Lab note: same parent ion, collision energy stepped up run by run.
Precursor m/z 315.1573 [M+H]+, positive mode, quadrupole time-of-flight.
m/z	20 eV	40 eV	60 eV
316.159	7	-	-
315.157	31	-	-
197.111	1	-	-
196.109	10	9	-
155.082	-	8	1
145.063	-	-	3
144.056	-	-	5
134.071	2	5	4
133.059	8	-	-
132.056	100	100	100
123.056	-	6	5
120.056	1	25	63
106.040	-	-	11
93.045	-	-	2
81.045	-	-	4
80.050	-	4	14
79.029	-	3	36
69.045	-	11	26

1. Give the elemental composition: C15H18N6O2
2. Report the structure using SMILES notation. COC1CC(c2nc(C)no2)N(Cc2cnc3ncccn23)C1
3. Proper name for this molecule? 5-[(2R,4R)-1-({imidazo[1,2-a]pyrimidin-3-yl}methyl)-4-methoxypyrrolidin-2-yl]-3-methyl-1,2,4-oxadiazole
